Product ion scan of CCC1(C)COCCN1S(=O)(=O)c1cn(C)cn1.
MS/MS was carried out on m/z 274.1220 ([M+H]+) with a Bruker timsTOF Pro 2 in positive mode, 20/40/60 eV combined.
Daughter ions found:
274.123 100
206.060 22
204.044 3
188.050 42
162.034 5
147.023 5
145.008 11
95.061 5
83.061 8
82.053 11
81.046 12
